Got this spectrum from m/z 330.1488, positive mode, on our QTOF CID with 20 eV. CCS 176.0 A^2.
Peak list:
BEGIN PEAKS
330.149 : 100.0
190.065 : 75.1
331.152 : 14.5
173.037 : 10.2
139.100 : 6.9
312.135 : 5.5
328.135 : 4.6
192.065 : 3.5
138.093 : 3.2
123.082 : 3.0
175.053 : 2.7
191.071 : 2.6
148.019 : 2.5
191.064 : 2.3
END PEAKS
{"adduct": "[M+H]+", "precursor_ion": "C14H24N3O4S+", "fragments": "173.037 C6H9N2O2S+; 139.100 C8H13NO+; 123.082 C8H11O+", "formula": "C14H23N3O4S", "rdbe": "5", "smiles": "CC(C)n1cnc(S(=O)(=O)NC2CC(O)C23CCOCC3)c1", "name": "N-[(1R,3R)-3-hydroxy-7-oxaspiro[3.5]nonan-1-yl]-1-(propan-2-yl)-1H-imidazole-4-sulfonamide"}
